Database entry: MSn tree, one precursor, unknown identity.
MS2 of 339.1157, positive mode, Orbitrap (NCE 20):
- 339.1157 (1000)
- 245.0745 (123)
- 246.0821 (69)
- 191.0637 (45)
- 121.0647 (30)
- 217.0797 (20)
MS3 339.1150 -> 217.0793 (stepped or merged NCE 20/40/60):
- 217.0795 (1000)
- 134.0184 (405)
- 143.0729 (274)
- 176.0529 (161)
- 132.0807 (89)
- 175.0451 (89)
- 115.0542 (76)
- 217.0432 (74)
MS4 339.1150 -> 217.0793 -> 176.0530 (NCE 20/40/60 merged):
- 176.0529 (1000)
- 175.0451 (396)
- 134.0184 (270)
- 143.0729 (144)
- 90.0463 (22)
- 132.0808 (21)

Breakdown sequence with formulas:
C19H19N2O2S+ -(C7H6O2)-> C12H13N2S+ -(C2H3N)-> C10H10NS+
Question: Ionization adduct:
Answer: [M+H]+
Question: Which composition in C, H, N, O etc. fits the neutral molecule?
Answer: C19H18N2O2S
Question: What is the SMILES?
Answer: Cc1nc(-c2ccc(NC(=O)C(C)Oc3ccccc3)cc2)cs1
